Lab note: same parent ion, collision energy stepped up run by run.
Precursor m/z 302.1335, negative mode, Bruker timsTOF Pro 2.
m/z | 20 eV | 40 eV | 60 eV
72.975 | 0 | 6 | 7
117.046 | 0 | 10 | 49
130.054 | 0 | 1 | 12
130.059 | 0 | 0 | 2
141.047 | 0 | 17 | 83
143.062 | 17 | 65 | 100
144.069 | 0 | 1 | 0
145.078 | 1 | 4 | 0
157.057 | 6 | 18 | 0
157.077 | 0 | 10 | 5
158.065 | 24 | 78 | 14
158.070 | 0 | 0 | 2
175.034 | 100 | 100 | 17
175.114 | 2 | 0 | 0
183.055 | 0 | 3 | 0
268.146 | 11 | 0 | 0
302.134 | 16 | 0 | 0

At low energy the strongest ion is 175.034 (C9H7N2S-), but at high energy 143.062 (C9H7N2-) outgrows it.
Adduct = [M-H]-
Formula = C16H21N3OS
Smiles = CC(SCC(=O)NC1CCCC1)c1nc2ccccc2[nH]1
